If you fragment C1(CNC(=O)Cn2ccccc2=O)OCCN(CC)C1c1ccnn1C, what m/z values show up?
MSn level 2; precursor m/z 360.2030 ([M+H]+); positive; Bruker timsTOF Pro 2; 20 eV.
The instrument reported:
[72.081(2) / 108.045(3) / 126.091(9) / 136.040(100) / 196.145(17) / 208.145(11) / 225.171(14) / 264.134(12) / 360.203(67)]
CCS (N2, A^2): 176.5
